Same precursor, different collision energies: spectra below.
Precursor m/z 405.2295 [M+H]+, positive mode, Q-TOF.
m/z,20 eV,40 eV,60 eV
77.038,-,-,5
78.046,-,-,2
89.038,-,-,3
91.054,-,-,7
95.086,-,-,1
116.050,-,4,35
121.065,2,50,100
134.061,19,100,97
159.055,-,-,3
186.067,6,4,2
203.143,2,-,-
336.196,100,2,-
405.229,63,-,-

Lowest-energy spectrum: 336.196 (C22H26NO2+) on top. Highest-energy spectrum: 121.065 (C8H9O+) on top.
Main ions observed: 336.196 C22H26NO2+, 134.061 C8H8NO+, 121.065 C8H9O+, 116.050 C8H6N+
Formula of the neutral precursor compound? C24H28N4O2
Structure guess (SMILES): COc1ccc(C2(CNC(=O)c3ccccc3Cn3cncn3)CCCCC2)cc1
